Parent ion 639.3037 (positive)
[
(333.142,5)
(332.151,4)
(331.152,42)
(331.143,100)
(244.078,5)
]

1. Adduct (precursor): [2M+Na]+
2. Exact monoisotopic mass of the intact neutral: 308.1558
3. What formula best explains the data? C16H24N2O2S
4. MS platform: Bruker timsTOF Pro 2
5. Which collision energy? 40 eV
6. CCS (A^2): 250.9
